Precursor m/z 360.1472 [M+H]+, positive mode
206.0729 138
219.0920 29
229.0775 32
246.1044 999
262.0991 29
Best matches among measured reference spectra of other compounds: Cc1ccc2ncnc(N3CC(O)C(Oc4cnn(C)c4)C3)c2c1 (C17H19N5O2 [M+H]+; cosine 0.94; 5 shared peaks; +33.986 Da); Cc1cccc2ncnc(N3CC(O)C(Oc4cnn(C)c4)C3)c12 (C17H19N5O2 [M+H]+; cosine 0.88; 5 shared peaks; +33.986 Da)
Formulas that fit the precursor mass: C17H18FN5O3 (+1.5 ppm), C15H20F3N5S (+2.2 ppm), C9H23ClFN9OS (-5.5 ppm), C18H27Cl2NO2 (-5.5 ppm); 67 CHNOPSFCl formulas within 10 ppm
Candidate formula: C17H18FN5O3
Give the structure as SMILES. COc1ccc2c(N3CC(O)C(Oc4cnn(C)c4)C3)ncnc2c1F
Which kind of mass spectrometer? Bruker timsTOF Pro 2
Which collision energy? 40 eV
Collision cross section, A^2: 186.1
